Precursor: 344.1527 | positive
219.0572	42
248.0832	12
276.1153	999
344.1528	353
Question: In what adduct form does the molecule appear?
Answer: [M+H]+
Question: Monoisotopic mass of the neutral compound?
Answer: 343.1445
Question: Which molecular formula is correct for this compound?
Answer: C17H18FN5O2
Question: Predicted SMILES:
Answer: Cc1ccc(F)c(-n2cc(O)c(C(=O)NCCCn3ccnc3)n2)c1
Question: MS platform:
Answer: Bruker timsTOF Pro 2
Question: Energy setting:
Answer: 20 eV
Question: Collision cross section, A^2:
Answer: 184.5
